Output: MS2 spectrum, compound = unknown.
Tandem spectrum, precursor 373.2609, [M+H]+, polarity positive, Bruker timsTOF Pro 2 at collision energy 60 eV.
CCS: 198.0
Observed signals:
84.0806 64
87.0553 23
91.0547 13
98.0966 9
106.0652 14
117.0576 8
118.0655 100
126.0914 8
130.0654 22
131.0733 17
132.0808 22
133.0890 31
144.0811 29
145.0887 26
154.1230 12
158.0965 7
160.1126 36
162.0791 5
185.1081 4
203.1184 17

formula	C21H32N4O2
smiles	C(CN1c2ccccc2CC1C)NC(=O)NC1CCN(C(=O)C(C)C)CC1
